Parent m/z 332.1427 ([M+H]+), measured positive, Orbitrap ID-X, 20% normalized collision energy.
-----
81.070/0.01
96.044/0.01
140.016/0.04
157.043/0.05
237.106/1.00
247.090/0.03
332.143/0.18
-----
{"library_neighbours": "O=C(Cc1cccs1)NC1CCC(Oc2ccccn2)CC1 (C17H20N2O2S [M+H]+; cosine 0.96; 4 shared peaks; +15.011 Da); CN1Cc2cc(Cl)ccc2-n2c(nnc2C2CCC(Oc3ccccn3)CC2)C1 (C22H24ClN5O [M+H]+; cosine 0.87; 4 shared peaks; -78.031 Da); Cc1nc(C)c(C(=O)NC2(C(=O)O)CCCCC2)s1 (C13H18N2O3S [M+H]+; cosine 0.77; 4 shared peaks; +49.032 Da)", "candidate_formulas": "C17H21N3O2S (-0.1 ppm), C11H27Cl2N5S (-3.0 ppm), C11H24Cl2FN5O (+3.7 ppm), C12H21F4N3OS (+3.9 ppm), C12H16F3N7O (-4.3 ppm); 25 CHNOPSFCl formulas within 5 ppm", "formula": "C17H21N3O2S", "precursor_ion": "C17H22N3O2S+", "smiles": "Cc1nc(C)c(C(=O)NC2CCC(Oc3ccccn3)CC2)s1"}
